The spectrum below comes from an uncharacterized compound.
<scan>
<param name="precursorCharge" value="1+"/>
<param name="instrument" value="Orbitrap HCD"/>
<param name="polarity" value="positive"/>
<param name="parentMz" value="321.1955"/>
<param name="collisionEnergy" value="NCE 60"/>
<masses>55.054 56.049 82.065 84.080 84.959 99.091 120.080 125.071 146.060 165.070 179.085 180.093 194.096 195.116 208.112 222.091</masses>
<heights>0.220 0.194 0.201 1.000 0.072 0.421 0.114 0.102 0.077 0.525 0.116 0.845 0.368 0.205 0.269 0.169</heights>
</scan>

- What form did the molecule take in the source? [M+H-H2O]+
- Predicted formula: C21H26N2O2
- Best-matching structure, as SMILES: C1CCCN(NC(=O)C(O)(c2cccc(C)c2)c2cccc(C)c2)C1
